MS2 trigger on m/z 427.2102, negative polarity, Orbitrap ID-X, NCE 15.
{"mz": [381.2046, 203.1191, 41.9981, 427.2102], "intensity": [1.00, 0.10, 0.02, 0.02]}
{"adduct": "[M+HCOO]-", "formula": "C20H26N6O2", "neutral_losses": "CH2O2 (formic acid from the adduct) to 381.2046", "smiles": "Cc1nnc2n1CC(NC(=O)Nc1cccc(CN3CCCCC3=O)c1)CC2"}
